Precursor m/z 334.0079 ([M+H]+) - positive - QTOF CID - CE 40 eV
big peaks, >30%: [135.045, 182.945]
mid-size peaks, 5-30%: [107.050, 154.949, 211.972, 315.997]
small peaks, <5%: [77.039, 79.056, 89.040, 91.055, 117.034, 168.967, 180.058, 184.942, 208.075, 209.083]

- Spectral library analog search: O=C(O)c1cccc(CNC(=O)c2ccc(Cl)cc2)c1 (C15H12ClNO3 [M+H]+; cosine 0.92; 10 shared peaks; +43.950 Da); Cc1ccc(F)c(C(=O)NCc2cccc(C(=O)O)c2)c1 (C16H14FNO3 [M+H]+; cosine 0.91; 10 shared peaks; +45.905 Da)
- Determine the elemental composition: C15H12BrNO3
- Structure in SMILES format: O=C(O)c1cccc(CNC(=O)c2ccccc2Br)c1
